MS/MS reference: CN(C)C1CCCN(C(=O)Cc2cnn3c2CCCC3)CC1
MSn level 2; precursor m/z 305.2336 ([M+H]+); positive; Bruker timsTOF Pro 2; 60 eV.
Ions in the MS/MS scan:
80.050 26 C5H6N+
98.097 177 C6H12N+
107.061 446 C6H7N2+
108.081 36 C7H10N+
135.092 999 C8H11N2+
163.087 104 C9H11N2O+
Collision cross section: 167.9
